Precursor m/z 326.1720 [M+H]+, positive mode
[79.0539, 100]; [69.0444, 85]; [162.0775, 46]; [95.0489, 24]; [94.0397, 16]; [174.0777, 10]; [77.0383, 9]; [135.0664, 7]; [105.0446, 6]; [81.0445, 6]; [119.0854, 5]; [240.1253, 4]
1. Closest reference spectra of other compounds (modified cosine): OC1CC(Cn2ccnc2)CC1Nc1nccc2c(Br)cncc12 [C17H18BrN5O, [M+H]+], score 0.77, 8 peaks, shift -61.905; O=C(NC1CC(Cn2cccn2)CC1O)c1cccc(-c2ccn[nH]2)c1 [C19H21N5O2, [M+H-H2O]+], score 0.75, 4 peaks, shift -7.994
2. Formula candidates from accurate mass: C16H27N3S2 (+0.3 ppm), C16H19N7O (-1.2 ppm), C13H28NO6P (-2.2 ppm), C18H28ClNS (+5.0 ppm); 16 CHNOPSFCl formulas within 5 ppm
3. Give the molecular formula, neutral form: C16H19N7O
4. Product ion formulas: 162.0775 C7H8N5+, 79.0539 C6H7+, 69.0444 C3H5N2+
5. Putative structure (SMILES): c1nccn1-c1ccnc(NC2CC(Cn3cccn3)CC2O)n1
6. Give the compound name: rac-(1R,2R)-2-{[4-(1H-imidazol-1-yl)pyrimidin-2-yl]amino}-4-[(1H-pyrazol-1-yl)methyl]cyclopentan-1-ol
7. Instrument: Orbitrap ID-X
8. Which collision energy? NCE 60
